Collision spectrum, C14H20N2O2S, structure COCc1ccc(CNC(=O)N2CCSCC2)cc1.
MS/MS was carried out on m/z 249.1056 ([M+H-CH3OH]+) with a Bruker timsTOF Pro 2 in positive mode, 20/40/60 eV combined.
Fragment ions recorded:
70.0303 6 "C3H4NO+"
76.0226 17 "C2H6NS+"
91.0545 11 "C7H7+"
102.0374 3 "C4H8NS+"
104.0535 100 "C4H10NS+"
130.0316 19 "C5H8NOS+"
CCS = 157.1
